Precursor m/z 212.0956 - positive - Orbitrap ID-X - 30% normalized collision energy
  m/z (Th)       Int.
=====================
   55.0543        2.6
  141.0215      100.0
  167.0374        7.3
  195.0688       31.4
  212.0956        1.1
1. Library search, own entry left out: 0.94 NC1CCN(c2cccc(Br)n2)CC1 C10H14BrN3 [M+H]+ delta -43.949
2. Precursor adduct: [M+H]+
3. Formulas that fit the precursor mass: C5H11F2N5O2 (+1.1 ppm), C7H15ClFN3O (-2.1 ppm), C10H14ClN3 (+3.3 ppm), C8H13N5S (-4.0 ppm); 6 CHNOPSFCl formulas within 5 ppm
4. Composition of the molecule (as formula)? C10H14ClN3
5. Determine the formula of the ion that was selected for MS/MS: C10H15ClN3+
6. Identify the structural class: Organonitrogen compounds / Amines
7. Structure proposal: NC1CCN(c2cccc(Cl)n2)CC1
